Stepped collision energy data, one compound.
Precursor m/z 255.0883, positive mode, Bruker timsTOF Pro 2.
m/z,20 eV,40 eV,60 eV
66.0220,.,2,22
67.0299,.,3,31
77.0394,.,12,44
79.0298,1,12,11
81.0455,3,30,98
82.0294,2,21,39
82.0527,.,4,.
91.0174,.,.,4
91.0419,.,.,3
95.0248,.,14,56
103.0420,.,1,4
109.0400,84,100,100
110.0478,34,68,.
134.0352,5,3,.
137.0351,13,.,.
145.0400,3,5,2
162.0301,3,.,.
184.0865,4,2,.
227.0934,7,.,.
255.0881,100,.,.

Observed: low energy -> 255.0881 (C13H11N4O2+) base peak; high energy -> 109.0400 (C5H5N2O+) base peak.
{"adduct": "[M+H]+", "fragments": "110.0478 C5H6N2O+, 109.0400 C5H5N2O+, 95.0248 C4H3N2O+, 81.0455 C4H5N2+, 79.0298 C4H3N2+, 77.0394 C6H5+, 67.0299 C3H3N2+, 66.0220 C3H2N2+", "formula": "C13H10N4O2", "smiles": "COc1cncc(-c2nc(-c3ccccc3)no2)n1"}
